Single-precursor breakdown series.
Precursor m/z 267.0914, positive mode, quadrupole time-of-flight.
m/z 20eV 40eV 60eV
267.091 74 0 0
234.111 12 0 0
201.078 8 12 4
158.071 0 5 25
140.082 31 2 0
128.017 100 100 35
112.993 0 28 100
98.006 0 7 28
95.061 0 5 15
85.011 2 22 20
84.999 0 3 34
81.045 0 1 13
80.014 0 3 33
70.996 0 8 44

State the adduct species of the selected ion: [M+H]+. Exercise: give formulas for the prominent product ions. 140.082 C6H10N3O+, 128.017 C5H6NOS+, 98.006 C4H4NS+, 95.061 C5H7N2+, 84.999 C3H3NS+, 81.045 C4H5N2+. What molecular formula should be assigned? C11H14N4O2S. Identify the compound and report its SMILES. N(C)(Cc1cc(OC)ns1)c1nccc(CO)n1.
